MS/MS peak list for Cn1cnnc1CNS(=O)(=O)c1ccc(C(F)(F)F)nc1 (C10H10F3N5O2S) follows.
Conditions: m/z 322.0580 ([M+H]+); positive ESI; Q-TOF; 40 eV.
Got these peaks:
146.0217=100% [C6H3F3N+];
96.0560=81% [C4H6N3+];
147.0291=68%;
239.0102=54% [C7H6F3N2O2S+];
84.0560=44% [C3H6N3+];
97.0511=40% [C3H5N4+];
111.0670=31% [C4H7N4+];
155.0419=16%;
229.0703=13%;
211.9990=13% [C6H5F3NO2S+];
293.0319=9%;
112.0746=8%;
322.0581=6% [C10H11F3N5O2S+];
164.0322=6%;
209.9836=5% [C6H3F3NO2S+];
219.0043=4% [C7H5F2N2O2S+];
69.0450=4%;
126.0149=3% [C6H2F2N+];
128.0314=3%;
218.0848=3%
CCS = 171.1
